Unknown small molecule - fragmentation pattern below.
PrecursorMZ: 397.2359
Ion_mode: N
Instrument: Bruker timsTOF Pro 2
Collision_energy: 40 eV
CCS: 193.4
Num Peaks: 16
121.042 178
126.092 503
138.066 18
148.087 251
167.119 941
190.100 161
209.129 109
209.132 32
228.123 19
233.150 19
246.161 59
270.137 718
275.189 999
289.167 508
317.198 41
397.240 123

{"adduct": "[M-H]-", "formula": "C21H30N6O2", "smiles": "CCCC1(C(=O)NC2CN(C(=O)CCc3cn[nH]c3)CC2c2cncn2C)CC1"}
